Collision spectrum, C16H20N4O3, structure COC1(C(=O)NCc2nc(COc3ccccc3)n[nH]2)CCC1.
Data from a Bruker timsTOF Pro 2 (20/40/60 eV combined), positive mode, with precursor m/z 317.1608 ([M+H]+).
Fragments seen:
	85.0653 999 (C5H9O+)
	188.0823 253 (C10H10N3O+)
	191.0931 170 (C9H11N4O+)
	205.1089 436 (C10H13N4O+)
	223.1194 421 (C10H15N4O2+)
	257.1402 282 (C14H17N4O+)
	285.1349 454 (C15H17N4O2+)
	317.1614 518 (C16H21N4O3+)
Collision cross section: 181.6
